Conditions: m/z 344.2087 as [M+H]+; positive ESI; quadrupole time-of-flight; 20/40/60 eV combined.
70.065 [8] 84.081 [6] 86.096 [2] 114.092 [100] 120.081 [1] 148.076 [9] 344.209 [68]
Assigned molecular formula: C18H25N5O2. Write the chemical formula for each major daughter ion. 148.076 C9H10NO+, 114.092 C6H12NO+, 70.065 C4H8N+. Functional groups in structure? amide; tertiary amine; aniline nitrogen; benzene ring; morpholine; pyrazole. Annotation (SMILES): CN(C)c1ccc(C(=O)Nc2cnn(CCN3CCOCC3)c2)cc1. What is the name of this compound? 4-(dimethylamino)-N-{1-[2-(morpholin-4-yl)ethyl]-1H-pyrazol-4-yl}benzamide.
